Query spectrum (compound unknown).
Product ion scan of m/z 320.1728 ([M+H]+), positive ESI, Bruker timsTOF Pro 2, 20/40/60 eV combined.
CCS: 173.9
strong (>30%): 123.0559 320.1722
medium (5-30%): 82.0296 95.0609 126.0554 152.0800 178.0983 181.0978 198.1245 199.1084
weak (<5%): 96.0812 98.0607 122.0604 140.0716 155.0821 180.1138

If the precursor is [M+H]+, then M = 320.1728 - 1.0073 = 319.1655 Da.
21 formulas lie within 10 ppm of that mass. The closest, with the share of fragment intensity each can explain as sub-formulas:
C12H22FN5O4 -0.2 ppm, 100%
C13H26N3O4P -1.8 ppm, 95%
C15H21N5O3 +3.4 ppm, 100%
C9H22N9O2P +6.6 ppm, 100%
C10H19F2N9O -8.0 ppm, 98%
Tie-break: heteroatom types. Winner C15H21N5O3 (+3.4 ppm, RDBE 8); runner-up C12H22FN5O4 needs more element kinds.
Explaining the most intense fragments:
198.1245 C9H16N3O2+, loss of C6H6N2O
181.0978 C9H13N2O2+, loss of C6H9N3O
178.0983 C9H12N3O+, loss of C6H10N2O2
126.0554 C6H8NO2+, loss of C9H14N4O
123.0559 C6H7N2O+, loss of C9H15N3O2
Product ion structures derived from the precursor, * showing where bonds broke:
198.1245 *N1CC(N2CC(C(=O)NC)CC2=O)C1
181.0978 *CC(C*)N1CC(C(=O)NC)CC1=O
178.0983 *C1CN(C(=O)c2nc(C)[nH]c2C)C1
126.0554 *CC(CC(*)=O)C(=O)NC
Match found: C15H21N5O3 / CNC(=O)C1CC(=O)N(C2CN(C(=O)c3nc(C)[nH]c3C)C2)C1
